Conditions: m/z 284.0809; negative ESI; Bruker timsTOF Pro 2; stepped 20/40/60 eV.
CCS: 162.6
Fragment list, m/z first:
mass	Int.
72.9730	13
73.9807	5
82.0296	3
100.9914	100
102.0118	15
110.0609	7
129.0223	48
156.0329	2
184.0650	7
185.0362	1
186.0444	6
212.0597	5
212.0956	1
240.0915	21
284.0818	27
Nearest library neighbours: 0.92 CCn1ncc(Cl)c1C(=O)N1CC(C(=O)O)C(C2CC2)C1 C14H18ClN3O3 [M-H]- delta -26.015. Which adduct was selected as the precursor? [M-H]-. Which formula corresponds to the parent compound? C12H16ClN3O3. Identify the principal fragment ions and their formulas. 240.0915 C11H15ClN3O-, 212.0597 C9H11ClN3O-, 186.0444 C7H9ClN3O-, 184.0650 C8H11ClN3-, 129.0223 C5H6ClN2-, 110.0609 C6H8NO-, 100.9914 C3H2ClN2-. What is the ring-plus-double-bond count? 6. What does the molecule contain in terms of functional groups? carboxylic acid, amide, pyrazole, aryl chloride. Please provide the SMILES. CCn1ncc(Cl)c1C(=O)N(CC(=O)O)C1CCC1.
